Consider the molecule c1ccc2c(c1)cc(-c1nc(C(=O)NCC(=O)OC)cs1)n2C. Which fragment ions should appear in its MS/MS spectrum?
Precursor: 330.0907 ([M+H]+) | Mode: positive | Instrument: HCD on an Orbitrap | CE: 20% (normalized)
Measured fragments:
[259.053, 100] | [270.070, 62] "C14H12N3OS+" | [330.091, 55] "C16H16N3O3S+" | [284.085, 7] "C15H14N3OS+" | [298.065, 7] "C15H12N3O2S+" | [312.080, 4] "C16H14N3O2S+" | [213.048, 3] "C12H9N2S+"
